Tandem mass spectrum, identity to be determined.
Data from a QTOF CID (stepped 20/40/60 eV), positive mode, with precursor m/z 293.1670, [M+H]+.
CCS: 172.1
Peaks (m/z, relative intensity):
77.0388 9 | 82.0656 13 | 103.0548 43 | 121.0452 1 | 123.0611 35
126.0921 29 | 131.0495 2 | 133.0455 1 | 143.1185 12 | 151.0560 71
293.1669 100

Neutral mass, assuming [M+H]+: 293.1670 - 1.0073 = 292.1597 Da.
17 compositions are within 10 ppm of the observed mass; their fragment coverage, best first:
C16H21FN2O2 +3.5 ppm, 100%
C16H24N2OS -4.1 ppm, 50%
C19H20N2O +7.4 ppm, 50%
Checked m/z 123.0611 again - fits C8H8F+ under C16H21FN2O2, nothing fits under C19H20N2O.
The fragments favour C16H21FN2O2 (+3.5 ppm; RDBE 7).
How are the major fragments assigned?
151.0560 C9H8FO+, loss of C7H14N2O
126.0921 C7H12NO+, loss of C9H10FNO
123.0611 C8H8F+, loss of C8H14N2O2
103.0548 C8H7+, loss of C8H15FN2O2
82.0656 C5H8N+, loss of C11H14FNO2
Pieces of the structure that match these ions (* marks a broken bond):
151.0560 *C1CCOc2c(F)cccc21
126.0921 *C(=O)CCC1CCNC1
82.0656 *CC1CCNC1
These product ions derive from O=C(CCC1CCNC1)NC1CCOc2c(F)cccc21, molecular formula C16H21FN2O2.
